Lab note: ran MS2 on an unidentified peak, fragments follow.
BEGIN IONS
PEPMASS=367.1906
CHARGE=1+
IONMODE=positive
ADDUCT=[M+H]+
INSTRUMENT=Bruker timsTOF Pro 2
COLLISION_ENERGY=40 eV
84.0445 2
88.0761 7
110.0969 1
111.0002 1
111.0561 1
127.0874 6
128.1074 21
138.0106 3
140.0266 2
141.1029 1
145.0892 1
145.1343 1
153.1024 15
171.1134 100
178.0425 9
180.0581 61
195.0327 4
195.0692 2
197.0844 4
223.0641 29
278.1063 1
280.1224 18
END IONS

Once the [M+H]+ adduct is accounted for, M = 367.1906 - 1.0073 = 366.1833 Da.
Mass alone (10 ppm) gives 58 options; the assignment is C18H27ClN4O2, error +2.9 ppm, RDBE 7.
Here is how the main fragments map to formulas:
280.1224 C14H19ClN3O+, loss of morpholine (C4H9NO)
223.0641 C11H12ClN2O+, loss of C7H16N2O
180.0581 C10H11ClN+, loss of C8H17N3O2
178.0425 C10H9ClN+, loss of C8H19N3O2
171.1134 C8H15N2O2+, loss of C10H13ClN2
153.1024 C8H13N2O+, loss of C10H15ClN2O
128.1074 C7H14NO+, loss of C11H14ClN3O
Note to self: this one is CC(CNC(=O)NC1CCN(c2ccc(Cl)cc2)C1)N1CCOCC1, C18H27ClN4O2.
